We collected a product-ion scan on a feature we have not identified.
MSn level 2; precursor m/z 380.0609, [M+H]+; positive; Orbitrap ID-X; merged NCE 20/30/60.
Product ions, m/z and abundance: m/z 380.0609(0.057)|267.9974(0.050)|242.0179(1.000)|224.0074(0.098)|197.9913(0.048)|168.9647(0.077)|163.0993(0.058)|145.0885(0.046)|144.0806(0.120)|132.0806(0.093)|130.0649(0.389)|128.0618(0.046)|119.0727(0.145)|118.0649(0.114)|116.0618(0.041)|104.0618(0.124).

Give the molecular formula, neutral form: C16H18BrN3O3
Elucidated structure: Cc1cc(CNC(=O)N2CCOC(c3ccccc3Br)C2)on1
